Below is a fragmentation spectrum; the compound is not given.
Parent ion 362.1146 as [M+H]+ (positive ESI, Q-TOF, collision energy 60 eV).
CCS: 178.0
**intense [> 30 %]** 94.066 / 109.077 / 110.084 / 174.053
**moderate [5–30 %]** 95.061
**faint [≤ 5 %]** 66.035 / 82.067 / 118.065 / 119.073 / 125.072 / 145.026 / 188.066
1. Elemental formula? C15H18F3N3O2S
2. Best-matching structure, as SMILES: CCN(c1ccc(C(F)(F)F)cc1)S(=O)(=O)c1c(C)nn(C)c1C
3. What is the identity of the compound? N-ethyl-1,3,5-trimethyl-N-[4-(trifluoromethyl)phenyl]-1H-pyrazole-4-sulfonamide
